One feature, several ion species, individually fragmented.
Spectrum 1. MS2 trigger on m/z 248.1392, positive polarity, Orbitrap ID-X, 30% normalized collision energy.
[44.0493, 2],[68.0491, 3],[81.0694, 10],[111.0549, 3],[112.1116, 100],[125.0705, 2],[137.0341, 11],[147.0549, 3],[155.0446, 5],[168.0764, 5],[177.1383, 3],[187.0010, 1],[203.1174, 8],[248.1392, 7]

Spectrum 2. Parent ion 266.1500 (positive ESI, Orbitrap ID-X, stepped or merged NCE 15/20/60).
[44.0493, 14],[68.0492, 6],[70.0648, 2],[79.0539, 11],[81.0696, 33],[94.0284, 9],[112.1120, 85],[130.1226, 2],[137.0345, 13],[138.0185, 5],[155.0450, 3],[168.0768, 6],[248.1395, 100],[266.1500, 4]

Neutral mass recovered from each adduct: 265.1425 from 248.1392 as [M+H-H2O]+, 265.1427 from 266.1500 as [M+H]+.
1. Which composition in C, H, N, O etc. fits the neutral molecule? C13H19N3O3
2. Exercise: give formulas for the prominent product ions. from the [M+H-H2O]+ precursor, 203.1174 C12H15N2O+, 168.0764 C7H10N3O2+, 137.0341 C6H5N2O2+, 112.1116 C7H14N+, 81.0694 C6H9+
3. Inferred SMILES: CN(CC1(O)CCCC1)C(=O)c1cc(C(N)=O)c[nH]1
4. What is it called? N2-[(1-hydroxycyclopentyl)methyl]-N2-methyl-1H-pyrrole-2,4-dicarboxamide
